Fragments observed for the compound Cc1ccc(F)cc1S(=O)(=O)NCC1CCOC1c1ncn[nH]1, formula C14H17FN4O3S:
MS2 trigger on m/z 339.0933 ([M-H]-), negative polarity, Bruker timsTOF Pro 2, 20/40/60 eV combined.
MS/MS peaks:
+++ (over 30%)	188.019 [C7H7FNO2S-]; 339.093 [C14H16FN4O3S-]
++ (5 to 30%)	79.981 [H2NO2S-]; 108.057 [C5H6N3-]; 124.057; 138.068 [C6H8N3O-]
